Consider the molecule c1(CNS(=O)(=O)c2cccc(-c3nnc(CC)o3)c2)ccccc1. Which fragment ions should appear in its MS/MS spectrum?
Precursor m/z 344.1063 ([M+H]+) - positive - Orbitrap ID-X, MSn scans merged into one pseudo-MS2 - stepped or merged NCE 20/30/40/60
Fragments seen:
# High [above 30% of base peak]
344.1062 / 91.0540 / 65.0385
# Mid [5-30%]
266.0594 / 237.0330 / 174.0788 / 173.0710 / 105.0332
# Low [below 5%]
118.0286 / 90.0337 / 63.0228 / 51.0229
